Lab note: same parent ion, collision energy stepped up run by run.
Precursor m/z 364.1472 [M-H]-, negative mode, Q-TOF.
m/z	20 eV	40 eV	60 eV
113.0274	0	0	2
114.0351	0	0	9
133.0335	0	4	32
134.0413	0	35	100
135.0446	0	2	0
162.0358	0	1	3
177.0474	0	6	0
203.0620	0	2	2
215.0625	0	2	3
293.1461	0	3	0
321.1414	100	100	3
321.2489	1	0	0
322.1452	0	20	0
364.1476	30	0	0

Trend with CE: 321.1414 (C20H18FN2O-) dominant early, 134.0413 (C8H5FN-) dominant late.
Question: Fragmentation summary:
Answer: 321.1414 C20H18FN2O-, 134.0413 C8H5FN-, 133.0335 C8H4FN-
Question: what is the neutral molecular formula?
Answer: C21H20FN3O2
Question: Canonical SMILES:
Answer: NC(=O)C1(c2ccccc2)CCN(C(=O)c2cc3cc(F)ccc3[nH]2)CC1
